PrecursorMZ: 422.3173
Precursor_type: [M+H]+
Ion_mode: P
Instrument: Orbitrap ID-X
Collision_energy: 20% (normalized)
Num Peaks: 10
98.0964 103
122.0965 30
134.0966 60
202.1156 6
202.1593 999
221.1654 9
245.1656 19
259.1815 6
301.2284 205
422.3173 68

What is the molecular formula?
C27H39N3O
What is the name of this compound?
Nevanimibe
Assigned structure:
CC(C)c1cccc(C(C)C)c1NC(=O)NCC1(c2ccc(N(C)C)cc2)CCCC1
